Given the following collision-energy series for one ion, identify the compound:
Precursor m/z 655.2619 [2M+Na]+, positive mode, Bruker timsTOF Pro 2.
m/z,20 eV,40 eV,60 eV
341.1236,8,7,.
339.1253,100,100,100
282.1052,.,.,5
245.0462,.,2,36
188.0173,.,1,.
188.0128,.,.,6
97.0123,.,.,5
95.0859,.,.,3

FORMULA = C16H20N4OS
SMILES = CN(C(=O)c1cn(Cc2cccs2)nn1)C(C1CC1)C1CC1
